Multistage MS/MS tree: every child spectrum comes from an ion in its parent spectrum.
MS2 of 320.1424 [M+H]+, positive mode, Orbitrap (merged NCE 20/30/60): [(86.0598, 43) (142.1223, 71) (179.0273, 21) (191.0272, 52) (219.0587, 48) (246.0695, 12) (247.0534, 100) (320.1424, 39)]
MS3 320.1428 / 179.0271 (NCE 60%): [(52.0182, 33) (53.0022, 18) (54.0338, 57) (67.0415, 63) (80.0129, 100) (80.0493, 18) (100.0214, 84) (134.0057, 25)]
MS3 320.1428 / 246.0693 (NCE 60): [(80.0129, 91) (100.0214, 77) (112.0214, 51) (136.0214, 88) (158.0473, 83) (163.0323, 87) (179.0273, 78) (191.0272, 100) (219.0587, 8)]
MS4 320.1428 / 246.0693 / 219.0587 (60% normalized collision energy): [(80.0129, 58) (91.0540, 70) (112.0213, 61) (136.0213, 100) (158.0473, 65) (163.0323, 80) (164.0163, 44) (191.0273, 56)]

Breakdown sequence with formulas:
C16H22N3O2S+, minus C8H15NO gives C8H7N2OS+
C16H22N3O2S+, minus C4H10O gives C12H12N3OS+, minus CHN gives C11H11N2OS+
- Write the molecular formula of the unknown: C16H21N3O2S
- Assigned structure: c1cc(=O)n(CCCC(=O)NC(C)CC)nc1-c1cccs1
